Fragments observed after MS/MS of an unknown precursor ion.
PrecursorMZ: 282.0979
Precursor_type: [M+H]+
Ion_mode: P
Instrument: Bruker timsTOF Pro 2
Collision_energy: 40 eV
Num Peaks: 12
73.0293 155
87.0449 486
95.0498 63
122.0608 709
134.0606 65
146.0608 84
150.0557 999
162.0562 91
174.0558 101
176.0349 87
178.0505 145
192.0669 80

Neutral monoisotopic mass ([M+H]+): 282.0979 - 1.0073 = 281.0906 Da
Of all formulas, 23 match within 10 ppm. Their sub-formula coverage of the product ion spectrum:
C13H15NO6 +2.4 ppm, 100%
C11H12FN5O3 -6.4 ppm, 100%
C12H16N3O3P -8.2 ppm, 100%
C13H16ClN3O2 -8.8 ppm, 92%
Coverage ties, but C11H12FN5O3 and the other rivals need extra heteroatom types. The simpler C13H15NO6 is right (+2.4 ppm; RDBE 7).
Reading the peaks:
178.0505 C9H8NO3+, loss of C4H8O3
150.0557 C8H8NO2+, loss of C5H8O4
122.0608 C7H8NO+, loss of C6H8O5
87.0449 C4H7O2+, loss of C9H9NO4
73.0293 C3H5O2+, loss of C10H11NO4
Portions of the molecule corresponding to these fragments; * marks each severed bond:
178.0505 *C(=O)Nc1ccc(OC)cc1C(*)=O
122.0608 *Nc1ccc(OC)cc1*
87.0449 *C1COCCO1
73.0293 *COCCO*
Assigned: 2-(1,4-dioxane-2-amido)-5-methoxybenzoic acid / C13H15NO6 / COc1ccc(NC(=O)C2COCCO2)c(C(=O)O)c1
